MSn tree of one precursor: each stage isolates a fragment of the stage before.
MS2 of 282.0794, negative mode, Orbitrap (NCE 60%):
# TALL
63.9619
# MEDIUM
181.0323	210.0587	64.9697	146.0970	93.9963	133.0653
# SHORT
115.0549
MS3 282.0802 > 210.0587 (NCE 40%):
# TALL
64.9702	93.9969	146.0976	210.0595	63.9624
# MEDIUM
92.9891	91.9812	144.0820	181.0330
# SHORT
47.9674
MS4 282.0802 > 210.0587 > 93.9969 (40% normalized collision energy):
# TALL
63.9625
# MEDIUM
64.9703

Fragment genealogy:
C13H16NO4S- -(C3H4O2)-> C10H12NO2S- -(C9H8)-> CH4NO2S-
Q: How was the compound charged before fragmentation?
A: [M-H]-
Q: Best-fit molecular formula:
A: C13H17NO4S
Q: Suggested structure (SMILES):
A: CC(C(=O)O)N(C)S(=O)(=O)c1ccc2c(c1)CCC2
